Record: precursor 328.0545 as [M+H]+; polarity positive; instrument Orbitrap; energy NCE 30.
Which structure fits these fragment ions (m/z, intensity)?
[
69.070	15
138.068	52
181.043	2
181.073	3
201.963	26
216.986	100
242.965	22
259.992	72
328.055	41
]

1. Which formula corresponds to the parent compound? C14H18BrNO3
2. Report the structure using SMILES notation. COc1cc(C(=O)NC2CCCC2)cc(OC)c1Br
3. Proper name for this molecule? 4-bromo-N-cyclopentyl-3,5-dimethoxybenzamide
